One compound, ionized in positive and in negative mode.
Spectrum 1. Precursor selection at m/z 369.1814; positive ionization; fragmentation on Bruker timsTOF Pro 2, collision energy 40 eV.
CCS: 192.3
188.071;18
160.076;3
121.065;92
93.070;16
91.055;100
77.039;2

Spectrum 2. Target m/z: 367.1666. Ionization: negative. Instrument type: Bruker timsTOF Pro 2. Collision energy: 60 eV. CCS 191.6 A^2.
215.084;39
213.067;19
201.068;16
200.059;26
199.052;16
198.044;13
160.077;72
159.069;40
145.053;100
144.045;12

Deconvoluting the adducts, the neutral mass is 368.1741 from 369.1814 as [M+H]+; 368.1739 from 367.1666 as [M-H]-.
Based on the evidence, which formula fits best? C21H24N2O4
Which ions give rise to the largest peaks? from the [M-H]- precursor, 215.084 C12H11N2O2-; 200.059 C11H8N2O2-; 160.077 C10H10NO-; 159.069 C10H9NO-; 145.053 C9H7NO-
SMILES: COc1ccccc1CN(CCO)C(=O)c1ccc2c(c1)NC(=O)C2(C)C
Compound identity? N-(2-hydroxyethyl)-N-[(2-methoxyphenyl)methyl]-3,3-dimethyl-2-oxo-2,3-dihydro-1H-indole-6-carboxamide
